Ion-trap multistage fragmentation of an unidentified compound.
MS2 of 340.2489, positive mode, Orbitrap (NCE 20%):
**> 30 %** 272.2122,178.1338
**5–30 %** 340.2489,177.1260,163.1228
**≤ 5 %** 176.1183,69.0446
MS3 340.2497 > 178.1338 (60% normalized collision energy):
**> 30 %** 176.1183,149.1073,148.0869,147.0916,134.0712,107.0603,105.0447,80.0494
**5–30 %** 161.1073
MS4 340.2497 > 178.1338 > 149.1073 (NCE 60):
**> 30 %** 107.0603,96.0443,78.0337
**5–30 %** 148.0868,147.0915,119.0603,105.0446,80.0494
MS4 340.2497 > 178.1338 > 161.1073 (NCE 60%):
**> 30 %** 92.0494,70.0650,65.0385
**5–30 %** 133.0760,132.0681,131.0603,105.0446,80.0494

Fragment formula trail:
C20H30N5+ -(C10H14N2)-> C10H16N3+ -(CH3N)-> C9H13N2+
C20H30N5+ -(C10H14N2)-> C10H16N3+ -(H3N)-> C10H13N2+
Adduct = [M+H]+
Formula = C20H29N5
Smiles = c1cc(CNC(c2ncc[nH]2)C2CCCCC2)cc(N2CCCC2)n1
